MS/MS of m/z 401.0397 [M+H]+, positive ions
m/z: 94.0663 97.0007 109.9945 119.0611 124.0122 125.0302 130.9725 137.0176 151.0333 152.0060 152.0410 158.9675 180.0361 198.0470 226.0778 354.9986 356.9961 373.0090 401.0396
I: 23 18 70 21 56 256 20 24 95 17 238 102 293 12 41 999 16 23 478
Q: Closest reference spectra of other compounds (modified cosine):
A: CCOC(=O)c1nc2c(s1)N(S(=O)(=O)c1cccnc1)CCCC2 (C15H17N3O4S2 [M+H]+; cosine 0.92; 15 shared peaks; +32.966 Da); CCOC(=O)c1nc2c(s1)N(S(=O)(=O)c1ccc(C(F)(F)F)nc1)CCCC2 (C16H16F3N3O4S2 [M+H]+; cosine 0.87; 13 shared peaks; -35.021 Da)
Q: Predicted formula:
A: C16H17ClN2O4S2
Q: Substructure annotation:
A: ester; sulfonamide; benzene ring; thiazole; aryl chloride
Q: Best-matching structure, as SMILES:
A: CCOC(=O)c1nc2c(s1)N(S(=O)(=O)c1cccc(Cl)c1)CCCC2
Q: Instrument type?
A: Bruker timsTOF Pro 2
Q: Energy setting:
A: 20/40/60 eV combined
Q: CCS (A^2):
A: 187.4
